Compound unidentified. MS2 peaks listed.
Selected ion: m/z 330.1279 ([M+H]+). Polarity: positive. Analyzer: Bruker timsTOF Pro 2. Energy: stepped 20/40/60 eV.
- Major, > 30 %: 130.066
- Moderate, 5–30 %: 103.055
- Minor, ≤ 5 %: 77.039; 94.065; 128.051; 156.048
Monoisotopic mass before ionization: 329.1198
Determine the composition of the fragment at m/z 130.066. C9H8N+
Informative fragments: 77.039 = phenyl
MolecularFormula: C17H19N3O2S
What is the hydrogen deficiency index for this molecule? 10
Top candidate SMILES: CC12CCC(=O)N1C(C(=O)NCc1cc3ccccc3[nH]1)CS2
